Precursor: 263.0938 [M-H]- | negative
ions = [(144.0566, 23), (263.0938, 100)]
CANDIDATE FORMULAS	C15H12N4O (-0.1 ppm), C11H17FO6 (+0.6 ppm), C7H14ClFN8 (-1.2 ppm), C9H17ClF4N2 (-2.1 ppm), C7H16N6O3S (+2.3 ppm); 11 CHNOPSFCl formulas within 5 ppm
FORMULA	C15H12N4O
FRAGMENTS	144.0566 C8H6N3-
SMILES	O=C(Nc1ccccc1)c1cn[nH]c1-c1ccccn1
INSTRUMENT	Orbitrap ID-X
COLLISION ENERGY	NCE 20%
